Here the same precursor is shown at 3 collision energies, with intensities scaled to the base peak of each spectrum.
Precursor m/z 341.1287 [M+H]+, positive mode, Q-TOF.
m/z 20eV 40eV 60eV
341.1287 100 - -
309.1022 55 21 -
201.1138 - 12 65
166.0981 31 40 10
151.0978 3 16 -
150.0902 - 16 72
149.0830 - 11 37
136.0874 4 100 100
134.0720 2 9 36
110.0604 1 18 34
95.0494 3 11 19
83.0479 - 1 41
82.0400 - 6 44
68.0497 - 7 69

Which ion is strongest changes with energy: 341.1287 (C14H21N4O4S+) at the low end, 136.0874 (C7H10N3+) at the high end.
Question: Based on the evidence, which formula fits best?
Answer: C14H20N4O4S
Question: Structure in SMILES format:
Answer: COCc1nc2n(n1)CCCC2NS(=O)(=O)c1cc(C)oc1C
